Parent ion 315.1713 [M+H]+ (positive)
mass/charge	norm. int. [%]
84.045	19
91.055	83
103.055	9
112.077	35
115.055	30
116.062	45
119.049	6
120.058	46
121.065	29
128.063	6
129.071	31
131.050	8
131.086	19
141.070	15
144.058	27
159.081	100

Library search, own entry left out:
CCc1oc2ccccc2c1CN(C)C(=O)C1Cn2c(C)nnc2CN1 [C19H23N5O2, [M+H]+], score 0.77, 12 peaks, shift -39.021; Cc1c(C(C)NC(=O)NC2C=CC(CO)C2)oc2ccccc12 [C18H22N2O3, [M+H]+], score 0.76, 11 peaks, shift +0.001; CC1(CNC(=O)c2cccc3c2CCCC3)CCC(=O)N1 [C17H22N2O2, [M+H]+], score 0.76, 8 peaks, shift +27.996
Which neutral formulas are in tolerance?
C11H28ClN4O2P (+0.6 ppm), C8H23FN8O2S (-2.7 ppm), C17H27ClO3 (-2.7 ppm), C9H24FN6O3P (+2.8 ppm), C18H22N2O3 (+3.1 ppm); 36 CHNOPSFCl formulas within 10 ppm
Identify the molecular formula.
C18H22N2O3
Which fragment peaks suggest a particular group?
91.055 = benzyl/tropylium
Hydrogen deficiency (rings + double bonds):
9
Compound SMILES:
C#CCOc1ccc(CCNC(=O)C2CC(=O)N(CC)C2)cc1
Give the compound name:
1-ethyl-5-oxo-N-{2-[4-(prop-2-yn-1-yloxy)phenyl]ethyl}pyrrolidine-3-carboxamide
Instrument:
Bruker timsTOF Pro 2
CE:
40 eV
CCS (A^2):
166.0
